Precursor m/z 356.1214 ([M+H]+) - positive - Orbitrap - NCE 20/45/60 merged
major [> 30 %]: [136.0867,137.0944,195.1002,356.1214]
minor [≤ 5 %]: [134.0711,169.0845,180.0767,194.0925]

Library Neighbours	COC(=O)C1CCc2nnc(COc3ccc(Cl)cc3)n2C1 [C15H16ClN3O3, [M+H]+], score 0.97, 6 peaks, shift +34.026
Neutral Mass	355.1144
Formula	C16H16F3N3O3
Precursor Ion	C16H17F3N3O3+
Fragments	180.0767 C8H10N3O2+; 137.0944 C7H11N3+; 136.0867 C7H10N3+
Smiles	C1(C(=O)OC)CCc2nnc(COc3cccc(C(F)(F)F)c3)n2C1
